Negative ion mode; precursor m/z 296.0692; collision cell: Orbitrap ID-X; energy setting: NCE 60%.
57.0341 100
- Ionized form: [M-H]-
- Calculate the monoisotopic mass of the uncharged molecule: 297.0768
- Top-ranked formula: C14H16ClNO4
- Main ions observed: 57.0341 C3H5O-
- Which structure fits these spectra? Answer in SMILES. Cc1cccc(C(=O)N2CCOCC2CC(=O)O)c1Cl
